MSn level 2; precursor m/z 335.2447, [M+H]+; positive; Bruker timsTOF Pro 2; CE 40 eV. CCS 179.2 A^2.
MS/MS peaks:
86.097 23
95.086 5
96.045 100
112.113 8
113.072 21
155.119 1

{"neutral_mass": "334.2369", "fragments": "113.072 C5H9N2O+; 96.045 C5H6NO+; 86.097 C5H12N+", "formula": "C18H30N4O2", "groups": "tertiary amine; urea; piperidine", "smiles": "Cc1ocnc1CNC(=O)NCC1(N2CCCCC2)CCCCC1"}
